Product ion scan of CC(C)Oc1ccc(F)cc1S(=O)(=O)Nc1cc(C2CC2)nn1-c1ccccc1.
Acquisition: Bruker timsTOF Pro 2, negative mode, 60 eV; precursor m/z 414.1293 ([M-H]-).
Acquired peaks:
mz,intensity
126.012,100
111.025,30
110.019,20
117.045,17
175.057,13
149.029,6
202.067,6
98.018,4
197.096,3
